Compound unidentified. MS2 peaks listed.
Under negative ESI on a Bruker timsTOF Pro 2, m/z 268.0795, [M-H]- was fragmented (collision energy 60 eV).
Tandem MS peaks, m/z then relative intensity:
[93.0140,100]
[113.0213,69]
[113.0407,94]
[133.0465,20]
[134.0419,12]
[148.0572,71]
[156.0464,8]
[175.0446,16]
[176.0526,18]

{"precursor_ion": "C13H12F2NO3-", "formula": "C13H13F2NO3", "smiles": "O=C(O)CCNC(=O)C1CC1c1cc(F)ccc1F"}
